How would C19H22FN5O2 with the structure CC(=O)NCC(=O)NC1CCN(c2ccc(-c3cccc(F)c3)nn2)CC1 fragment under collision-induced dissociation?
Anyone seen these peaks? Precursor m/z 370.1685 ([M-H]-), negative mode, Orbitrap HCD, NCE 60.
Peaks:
**mid** 328.160, 188.063, 111.056, 99.056, 86.061, 41.998
**high** 127.087, 73.040, 72.045
